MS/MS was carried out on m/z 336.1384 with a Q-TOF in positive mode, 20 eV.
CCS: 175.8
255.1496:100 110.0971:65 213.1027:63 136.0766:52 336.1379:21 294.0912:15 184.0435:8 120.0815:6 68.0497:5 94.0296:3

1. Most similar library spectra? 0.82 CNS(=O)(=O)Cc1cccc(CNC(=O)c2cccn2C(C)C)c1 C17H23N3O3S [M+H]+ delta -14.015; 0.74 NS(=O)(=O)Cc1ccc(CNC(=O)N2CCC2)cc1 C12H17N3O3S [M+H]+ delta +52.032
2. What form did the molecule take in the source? [M+H]+
3. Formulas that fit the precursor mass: C16H21N3O3S (+2.3 ppm), C8H17F4N7O3 (-5.3 ppm), C11H21F4N3O2S (+6.2 ppm), C21H21NOS (-9.7 ppm); 60 CHNOPSFCl formulas within 10 ppm
4. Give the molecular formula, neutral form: C16H21N3O3S
5. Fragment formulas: 294.0912 C13H16N3O3S+, 255.1496 C16H19N2O+, 213.1027 C13H13N2O+, 184.0435 C8H10NO2S+, 136.0766 C8H10NO+, 120.0815 C8H10N+, 110.0971 C7H12N+, 68.0497 C4H6N+
6. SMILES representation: CC(C)n1cccc1C(=O)NCc1ccc(CS(N)(=O)=O)cc1
7. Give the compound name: 1-(propan-2-yl)-N-{[4-(sulfamoylmethyl)phenyl]methyl}-1H-pyrrole-2-carboxamide
